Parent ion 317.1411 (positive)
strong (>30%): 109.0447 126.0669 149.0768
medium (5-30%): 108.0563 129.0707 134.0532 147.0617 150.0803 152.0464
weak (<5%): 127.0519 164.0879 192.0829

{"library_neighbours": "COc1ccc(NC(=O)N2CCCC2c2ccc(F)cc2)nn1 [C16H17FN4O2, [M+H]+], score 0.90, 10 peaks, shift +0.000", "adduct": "[M+H]+", "neutral_mass": "316.1336", "candidate_formulas": "C16H17FN4O2 (+0.9 ppm), C8H22ClFN8S (-7.1 ppm), C9H22F2N6S2 (+7.2 ppm), C14H16F4N4 (+8.6 ppm); 47 CHNOPSFCl formulas within 10 ppm", "formula": "C16H17FN4O2", "precursor_ion": "C16H18FN4O2+", "groups": "methoxy; urea; benzene ring; pyrrolidine; pyrimidine; aryl fluoride", "smiles": "COc1nccc(NC(=O)N2CCCC2c2ccc(F)cc2)n1", "instrument": "Bruker timsTOF Pro 2", "collision_energy": "40 eV", "ccs": "170.5"}
